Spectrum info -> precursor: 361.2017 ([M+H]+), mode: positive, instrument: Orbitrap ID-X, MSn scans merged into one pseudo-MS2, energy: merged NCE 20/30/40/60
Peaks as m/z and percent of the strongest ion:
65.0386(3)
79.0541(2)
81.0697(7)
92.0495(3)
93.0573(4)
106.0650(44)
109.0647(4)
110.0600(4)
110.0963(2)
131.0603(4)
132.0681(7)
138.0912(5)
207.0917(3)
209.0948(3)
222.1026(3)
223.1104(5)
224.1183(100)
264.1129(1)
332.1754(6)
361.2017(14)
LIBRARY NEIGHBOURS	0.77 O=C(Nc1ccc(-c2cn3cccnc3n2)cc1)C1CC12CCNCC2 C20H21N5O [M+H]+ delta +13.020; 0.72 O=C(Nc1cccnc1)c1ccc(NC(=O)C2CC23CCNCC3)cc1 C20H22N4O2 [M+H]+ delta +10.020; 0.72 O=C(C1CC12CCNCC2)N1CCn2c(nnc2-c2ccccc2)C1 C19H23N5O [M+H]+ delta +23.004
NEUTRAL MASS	360.1950
FORMULA	C22H24N4O
RDBE	13
GROUPS	amide, secondary amine, benzene ring, pyridine, piperidine, imidazole
SMILES	c1ccn2cc(-c3ccc(NC(=O)C4CC45CCNCC5)cc3)nc2c1C
